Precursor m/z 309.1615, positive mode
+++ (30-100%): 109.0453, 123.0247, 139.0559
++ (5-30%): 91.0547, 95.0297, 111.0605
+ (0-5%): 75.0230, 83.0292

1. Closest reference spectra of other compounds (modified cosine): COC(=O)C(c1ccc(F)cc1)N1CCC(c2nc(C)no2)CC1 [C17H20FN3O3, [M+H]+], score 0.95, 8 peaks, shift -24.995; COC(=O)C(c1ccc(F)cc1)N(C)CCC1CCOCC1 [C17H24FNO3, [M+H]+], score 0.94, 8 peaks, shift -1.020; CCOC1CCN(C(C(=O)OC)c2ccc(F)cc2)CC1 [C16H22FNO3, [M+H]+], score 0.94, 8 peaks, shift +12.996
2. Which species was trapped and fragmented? [M+H]+
3. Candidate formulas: C18H25ClO2 (-0.3 ppm), C16H21FN2O3 (+2.0 ppm), C14H21ClN6 (+8.4 ppm); 27 CHNOPSFCl formulas within 10 ppm
4. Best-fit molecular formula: C16H21FN2O3
5. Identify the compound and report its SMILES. COC(=O)C(c1ccc(F)cc1)N1CCCN(C(C)=O)CC1
6. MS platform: Bruker timsTOF Pro 2
7. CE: 60 eV
8. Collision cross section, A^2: 167.7
